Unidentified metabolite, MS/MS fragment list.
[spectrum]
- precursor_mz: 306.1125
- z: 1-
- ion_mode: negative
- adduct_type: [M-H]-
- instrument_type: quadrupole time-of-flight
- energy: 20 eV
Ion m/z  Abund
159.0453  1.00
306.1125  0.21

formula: C19H17NO3
smiles: c1cc(C)cc2c(=O)cc(C(=O)Nc3ccc(CC)cc3)oc12
name: N-(4-ethylphenyl)-6-methyl-4-oxo-4H-chromene-2-carboxamide
